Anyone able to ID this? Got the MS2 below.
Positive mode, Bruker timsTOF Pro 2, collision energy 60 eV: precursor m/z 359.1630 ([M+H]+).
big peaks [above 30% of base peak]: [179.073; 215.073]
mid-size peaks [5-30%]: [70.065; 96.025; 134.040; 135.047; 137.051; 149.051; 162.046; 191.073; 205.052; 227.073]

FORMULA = C17H19FN6O2
SMILES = CN1CC(N2CC(C(=O)Nc3ccn(-c4ncccc4F)n3)CC2=O)C1
